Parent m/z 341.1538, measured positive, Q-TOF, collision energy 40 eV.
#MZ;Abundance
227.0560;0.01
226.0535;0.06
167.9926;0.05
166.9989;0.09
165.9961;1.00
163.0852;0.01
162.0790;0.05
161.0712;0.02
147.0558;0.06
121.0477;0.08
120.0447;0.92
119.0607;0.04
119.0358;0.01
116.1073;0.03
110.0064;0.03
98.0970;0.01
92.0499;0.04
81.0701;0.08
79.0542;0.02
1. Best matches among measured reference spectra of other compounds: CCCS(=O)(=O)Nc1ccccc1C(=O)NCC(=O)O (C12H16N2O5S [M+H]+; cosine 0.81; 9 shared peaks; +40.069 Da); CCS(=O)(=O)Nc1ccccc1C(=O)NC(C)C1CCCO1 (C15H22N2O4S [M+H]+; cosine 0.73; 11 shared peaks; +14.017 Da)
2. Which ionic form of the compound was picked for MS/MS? [M+H]+
3. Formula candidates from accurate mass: C14H29O5PS (-2.4 ppm), C16H24N2O4S (+2.5 ppm), C11H25ClN6O2S (+5.0 ppm); 59 CHNOPSFCl formulas within 10 ppm
4. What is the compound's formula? C16H24N2O4S
5. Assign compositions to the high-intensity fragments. 226.0535 C10H12NO3S+, 165.9961 C7H4NO2S+, 162.0790 C9H10N2O+, 147.0558 C8H7N2O+, 120.0447 C7H6NO+, 119.0607 C7H7N2+, 92.0499 C6H6N+, 81.0701 C6H9+
6. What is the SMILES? CCCS(=O)(=O)Nc1ccccc1C(=O)NC1CC(O)C1(C)C
7. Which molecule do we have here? N-(3-hydroxy-2,2-dimethylcyclobutyl)-2-(propane-1-sulfonamido)benzamide
